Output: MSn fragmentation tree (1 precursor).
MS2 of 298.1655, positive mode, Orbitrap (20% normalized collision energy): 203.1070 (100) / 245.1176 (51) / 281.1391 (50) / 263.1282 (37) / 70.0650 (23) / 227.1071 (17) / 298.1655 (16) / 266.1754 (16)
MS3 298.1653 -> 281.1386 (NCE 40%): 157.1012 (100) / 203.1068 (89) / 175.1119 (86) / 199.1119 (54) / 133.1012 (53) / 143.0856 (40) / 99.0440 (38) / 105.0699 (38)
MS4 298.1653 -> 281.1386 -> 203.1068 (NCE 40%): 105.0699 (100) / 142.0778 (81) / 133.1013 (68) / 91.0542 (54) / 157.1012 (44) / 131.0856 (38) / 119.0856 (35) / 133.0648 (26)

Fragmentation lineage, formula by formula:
C15H24NO5+ -(H3N)-> C15H21O5+ -(C2H6O3)-> C13H15O2+
1. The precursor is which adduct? [M+NH4]+
2. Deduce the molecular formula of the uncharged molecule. C15H20O5
3. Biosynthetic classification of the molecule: Terpenoids > Sesquiterpenoids > Guaiane sesquiterpenoids
4. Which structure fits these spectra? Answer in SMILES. C=C1C(=O)OC2C1CCC(C)C1(CCC(=O)O1)C2(C)O
5. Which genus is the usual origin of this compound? Ambrosia
